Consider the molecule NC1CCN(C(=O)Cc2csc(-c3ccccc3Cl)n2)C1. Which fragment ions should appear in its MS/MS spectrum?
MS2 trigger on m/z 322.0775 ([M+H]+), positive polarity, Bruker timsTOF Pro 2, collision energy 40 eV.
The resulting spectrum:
strong (>30%): 207.9990 [C10H7ClNS+] 235.9948 [C11H7ClNOS+]
medium (5-30%): 70.0659 [C4H8N+] 87.0925 [C4H11N2+] 138.0117
weak (<5%): 70.9957 180.9877 235.0099 [C11H8ClN2S+] 276.0359 [C13H11ClN3S+]
